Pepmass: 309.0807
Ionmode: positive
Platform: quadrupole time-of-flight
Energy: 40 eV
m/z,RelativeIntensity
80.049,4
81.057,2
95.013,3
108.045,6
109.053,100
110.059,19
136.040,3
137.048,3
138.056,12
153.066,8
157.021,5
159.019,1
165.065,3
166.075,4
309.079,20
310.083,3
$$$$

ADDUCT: [M+H]+
FORMULA: C15H14ClFN2O2
SMILES: Cn1cc(C(=O)NCCc2c(F)cccc2Cl)ccc1=O
